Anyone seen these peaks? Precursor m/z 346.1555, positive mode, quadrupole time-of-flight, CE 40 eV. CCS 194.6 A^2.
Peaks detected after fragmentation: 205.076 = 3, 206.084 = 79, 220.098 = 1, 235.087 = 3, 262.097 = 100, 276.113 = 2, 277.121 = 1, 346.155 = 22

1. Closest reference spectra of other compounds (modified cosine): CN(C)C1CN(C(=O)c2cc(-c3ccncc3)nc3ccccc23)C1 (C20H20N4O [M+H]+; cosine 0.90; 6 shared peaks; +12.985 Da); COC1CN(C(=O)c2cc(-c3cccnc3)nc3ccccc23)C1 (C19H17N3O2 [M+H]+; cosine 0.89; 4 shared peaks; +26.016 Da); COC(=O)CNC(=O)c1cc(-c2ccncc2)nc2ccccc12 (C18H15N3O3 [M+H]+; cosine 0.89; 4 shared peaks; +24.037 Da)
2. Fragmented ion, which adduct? [M+H]+
3. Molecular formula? C21H19N3O2
4. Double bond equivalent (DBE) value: 14
5. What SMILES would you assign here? O=C(c1cc(-c2ccncc2)nc2ccccc12)N1CC(O)(C2CC2)C1
6. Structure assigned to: 3-cyclopropyl-1-[2-(pyridin-4-yl)quinoline-4-carbonyl]azetidin-3-ol
